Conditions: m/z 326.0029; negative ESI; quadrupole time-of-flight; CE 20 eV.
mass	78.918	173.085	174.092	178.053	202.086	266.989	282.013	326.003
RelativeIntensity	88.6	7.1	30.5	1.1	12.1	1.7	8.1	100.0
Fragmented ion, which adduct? [M-H]-. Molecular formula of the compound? C13H14BrNO4. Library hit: 1-{[(3-bromo-4-methoxyphenyl)methyl]carbamoyl}cyclopropane-1-carboxylic acid. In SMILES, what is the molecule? COc1ccc(CNC(=O)C2(C(=O)O)CC2)cc1Br.
